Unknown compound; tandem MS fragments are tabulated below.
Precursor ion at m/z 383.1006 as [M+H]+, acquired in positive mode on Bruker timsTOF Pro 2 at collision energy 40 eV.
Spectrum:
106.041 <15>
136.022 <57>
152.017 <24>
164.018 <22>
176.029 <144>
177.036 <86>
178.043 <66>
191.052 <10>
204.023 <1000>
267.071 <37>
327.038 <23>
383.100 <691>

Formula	C19H18N4OS2
Smiles	Cc1nc(-c2ncccn2)sc1C(=O)N1CC(C)CSc2ccccc21
